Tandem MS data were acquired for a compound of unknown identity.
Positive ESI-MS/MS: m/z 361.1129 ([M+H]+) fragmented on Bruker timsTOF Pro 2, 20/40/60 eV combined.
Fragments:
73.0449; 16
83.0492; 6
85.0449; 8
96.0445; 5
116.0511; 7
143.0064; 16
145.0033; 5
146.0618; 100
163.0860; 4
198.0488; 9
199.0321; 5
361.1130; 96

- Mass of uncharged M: 360.1052
- Report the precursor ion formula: C16H20ClF2N2O3+
- Label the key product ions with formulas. 146.0618 C6H9FNO2+; 143.0064 C7H5ClF+; 116.0511 C5H7FNO+; 85.0449 C5H6F+; 73.0449 C4H6F+
- Which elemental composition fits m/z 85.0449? C5H6F+
- What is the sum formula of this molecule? C16H19ClF2N2O3
- Sum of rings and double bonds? 7
- SMILES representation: O=C(NC1CCOC1c1ccc(Cl)c(F)c1)N1CCC(F)(CO)C1
